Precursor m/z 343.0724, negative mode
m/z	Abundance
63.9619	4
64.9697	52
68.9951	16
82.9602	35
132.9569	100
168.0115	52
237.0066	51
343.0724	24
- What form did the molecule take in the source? [M-H]-
- Formulas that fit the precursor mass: C13H18ClN4O3P (-2.4 ppm), C15H15F3N2O2S (-2.8 ppm), C15H12F4N2O3 (+3.7 ppm), C15H21ClN2OS2 (+3.8 ppm), C14H23Cl2FO2S (+4.9 ppm); 58 CHNOPSFCl formulas within 5 ppm
- Molecular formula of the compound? C15H15F3N2O2S
- Annotated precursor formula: C15H14F3N2O2S-
- Which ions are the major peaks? 68.9951 CF3-, 64.9697 HO2S-, 63.9619 O2S-
- 2D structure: NC(c1ccccc1)C(NS(=O)(=O)C(F)(F)F)c1ccccc1
- Which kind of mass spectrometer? Orbitrap ID-X
- Collision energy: stepped or merged NCE 20/30/60
